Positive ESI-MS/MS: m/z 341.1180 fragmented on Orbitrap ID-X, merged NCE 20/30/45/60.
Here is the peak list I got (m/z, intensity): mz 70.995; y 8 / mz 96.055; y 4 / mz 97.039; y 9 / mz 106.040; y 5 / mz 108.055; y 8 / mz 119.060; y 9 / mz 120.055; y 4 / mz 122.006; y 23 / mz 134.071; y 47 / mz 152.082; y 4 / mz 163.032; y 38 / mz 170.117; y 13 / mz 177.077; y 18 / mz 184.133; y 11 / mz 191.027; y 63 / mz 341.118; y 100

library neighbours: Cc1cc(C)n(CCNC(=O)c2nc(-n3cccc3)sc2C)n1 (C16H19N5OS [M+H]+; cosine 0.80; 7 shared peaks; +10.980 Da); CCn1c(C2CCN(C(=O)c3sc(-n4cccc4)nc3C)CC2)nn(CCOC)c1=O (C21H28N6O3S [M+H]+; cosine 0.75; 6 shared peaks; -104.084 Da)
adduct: [M+H]+
neutral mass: 340.1106
candidate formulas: C16H16N6OS (+0.3 ppm), C13H25O6PS (-0.7 ppm), C15H18ClFN4O2 (+1.4 ppm), C9H19F3N2O8 (+4.0 ppm), C8H20F3N4O5P (-4.8 ppm); 41 CHNOPSFCl formulas within 5 ppm
formula: C16H16N6OS
fragments: 191.027 C9H7N2OS+, 163.032 C8H7N2S+, 134.071 C7H8N3+
smiles: c1(C(=O)N2CC(Nc3ncccn3)C2)sc(-n2cccc2)nc1C
